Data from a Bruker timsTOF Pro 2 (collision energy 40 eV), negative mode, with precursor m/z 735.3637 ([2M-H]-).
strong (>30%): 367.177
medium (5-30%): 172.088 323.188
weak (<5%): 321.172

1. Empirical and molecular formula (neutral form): C20H24N4O3
2. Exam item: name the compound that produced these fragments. 1-[4-(3,5-dimethyl-1H-1,2,4-triazol-1-yl)benzoyl]-octahydro-1H-indole-2-carboxylic acid
3. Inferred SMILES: Cc1nc(C)n(-c2ccc(C(=O)N3C(C(=O)O)CC4CCCCC43)cc2)n1
